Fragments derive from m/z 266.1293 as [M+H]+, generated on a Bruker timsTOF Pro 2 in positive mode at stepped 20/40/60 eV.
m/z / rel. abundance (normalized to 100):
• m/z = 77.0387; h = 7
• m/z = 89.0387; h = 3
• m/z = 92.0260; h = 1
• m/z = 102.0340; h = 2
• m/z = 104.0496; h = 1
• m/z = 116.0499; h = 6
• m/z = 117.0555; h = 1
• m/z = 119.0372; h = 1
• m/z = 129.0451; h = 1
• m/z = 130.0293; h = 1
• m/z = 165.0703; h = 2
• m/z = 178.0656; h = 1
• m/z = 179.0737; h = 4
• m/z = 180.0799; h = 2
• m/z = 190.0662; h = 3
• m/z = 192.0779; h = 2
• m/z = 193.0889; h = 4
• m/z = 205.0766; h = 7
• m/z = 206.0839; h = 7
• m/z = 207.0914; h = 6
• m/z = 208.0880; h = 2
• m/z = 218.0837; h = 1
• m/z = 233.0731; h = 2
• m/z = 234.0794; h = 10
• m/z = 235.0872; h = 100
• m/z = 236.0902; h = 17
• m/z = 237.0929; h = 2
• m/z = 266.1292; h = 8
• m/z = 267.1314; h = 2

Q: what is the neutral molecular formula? C16H15N3O
Is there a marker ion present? 77.0387 = phenyl
Structure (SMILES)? CNC(=O)c1ccccc1NCc1ccccc1C#N
